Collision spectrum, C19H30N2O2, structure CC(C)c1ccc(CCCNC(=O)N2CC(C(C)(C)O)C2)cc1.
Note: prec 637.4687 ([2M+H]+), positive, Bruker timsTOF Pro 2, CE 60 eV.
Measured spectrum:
+++ [above 30% of base peak]: 69.0705 [C5H9+],98.0965 [C6H12N+],116.1081 [C6H14NO+],301.2295 [C19H29N2O+]
++ [5-30%]: 81.0699 [C6H9+],95.0492 [C6H7O+],113.0609 [C6H9O2+],124.0742 [C7H10NO+],133.1014 [C10H13+],159.1193,162.0894,204.1385 [C13H18NO+],233.1648 [C14H21N2O+]
+ [below 5%]: 79.0538 [C6H7+],117.0700 [C9H9+],133.0974,178.1582 [C12H20N+]
